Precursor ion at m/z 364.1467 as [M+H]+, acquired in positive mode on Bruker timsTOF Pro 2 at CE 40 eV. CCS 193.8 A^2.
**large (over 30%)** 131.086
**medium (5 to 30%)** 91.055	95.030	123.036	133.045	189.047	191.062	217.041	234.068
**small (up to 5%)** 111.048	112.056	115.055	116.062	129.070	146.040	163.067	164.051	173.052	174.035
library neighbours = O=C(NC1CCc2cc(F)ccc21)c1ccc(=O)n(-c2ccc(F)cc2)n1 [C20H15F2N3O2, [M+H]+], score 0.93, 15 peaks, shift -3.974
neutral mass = 363.1383
candidate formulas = C13H22F5N3OS (-2.6 ppm), C21H18FN3O2 (+3.1 ppm), C18H19F6N (-7.6 ppm); 83 CHNOPSFCl formulas within 10 ppm
formula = C21H18FN3O2
groups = amide; benzene ring; aryl fluoride
smiles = Cc1ccc2c(c1)CCC2NC(=O)c1ccc(=O)n(-c2ccc(F)cc2)n1
name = 1-(4-fluorophenyl)-N-(5-methyl-2,3-dihydro-1H-inden-1-yl)-6-oxo-1,6-dihydropyridazine-3-carboxamide
